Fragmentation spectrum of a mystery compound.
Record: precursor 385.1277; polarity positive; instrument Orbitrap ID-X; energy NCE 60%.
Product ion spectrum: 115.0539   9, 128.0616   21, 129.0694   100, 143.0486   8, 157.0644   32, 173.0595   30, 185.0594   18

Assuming [M+H]+, what neutral mass results? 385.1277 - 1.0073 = 384.1204 Da.
Mass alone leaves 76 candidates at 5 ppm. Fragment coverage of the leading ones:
C19H22F2O4S -0.7 ppm, 100%
C15H13FN10O2 -0.7 ppm, 100%
C21H20O7 -1.2 ppm, 100%
Tied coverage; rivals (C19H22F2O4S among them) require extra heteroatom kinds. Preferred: C21H20O7, -1.2 ppm, RDBE 12.
What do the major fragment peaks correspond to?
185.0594 C12H9O2+, loss of C9H12O5
173.0595 C11H9O2+, loss of C10H12O5
157.0644 C11H9O+, loss of C10H12O6
129.0694 C10H9+, loss of C11H12O7
128.0616 C10H8+, loss of C11H13O7
Structure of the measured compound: 4'-Demethyldeoxypodophyllotoxin, C21H20O7, COc1cc(C2c3cc4c(cc3CC3COC(=O)C32)OCO4)cc(OC)c1O.
Class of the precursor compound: Lignan lactones
